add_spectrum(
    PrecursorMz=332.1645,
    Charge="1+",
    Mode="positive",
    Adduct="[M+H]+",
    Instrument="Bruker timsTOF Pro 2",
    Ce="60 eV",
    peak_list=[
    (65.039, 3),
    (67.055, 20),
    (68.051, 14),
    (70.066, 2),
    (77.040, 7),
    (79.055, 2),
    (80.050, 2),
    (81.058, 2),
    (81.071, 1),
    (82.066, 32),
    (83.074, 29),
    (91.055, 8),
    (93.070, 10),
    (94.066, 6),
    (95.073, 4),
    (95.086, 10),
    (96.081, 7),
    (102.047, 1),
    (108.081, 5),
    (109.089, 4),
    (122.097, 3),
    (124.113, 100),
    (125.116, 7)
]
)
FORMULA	C17H22ClN5
SMILES	n1(-c2ccc(Cl)cc2)ncc(CNC2CC3CCC(C2)N3C)n1
